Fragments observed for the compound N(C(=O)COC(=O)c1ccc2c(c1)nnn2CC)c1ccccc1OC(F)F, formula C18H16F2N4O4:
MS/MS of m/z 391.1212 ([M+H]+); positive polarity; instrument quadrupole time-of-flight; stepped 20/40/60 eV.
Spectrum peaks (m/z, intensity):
90.034 / 11 | 91.055 / 3 | 117.058 / 3 | 118.029 / 57 | 120.045 / 5 | 132.045 / 4 | 146.036 / 9 | 164.046 / 33 | 174.067 / 100 | 192.077 / 21 | 232.073 / 11 | 391.122 / 81
Collision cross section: 188.1
